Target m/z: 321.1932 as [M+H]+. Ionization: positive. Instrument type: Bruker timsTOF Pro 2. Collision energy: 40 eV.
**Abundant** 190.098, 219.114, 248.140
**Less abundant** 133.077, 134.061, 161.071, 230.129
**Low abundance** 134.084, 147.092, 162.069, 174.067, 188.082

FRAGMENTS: 248.140 C13H18N3O2+, 230.129 C13H16N3O+, 219.114 C12H15N2O2+, 190.098 C10H12N3O+, 161.071 C9H9N2O+, 147.092 C9H11N2+, 134.061 C8H8NO+, 133.077 C8H9N2+
FORMULA: C16H24N4O3
SMILES: CCNC(=O)CNC(=O)c1ccc(N2CC(C)OC(C)C2)nc1
NAME: 2-{[6-(2,6-dimethylmorpholin-4-yl)pyridin-3-yl]formamido}-N-ethylacetamide
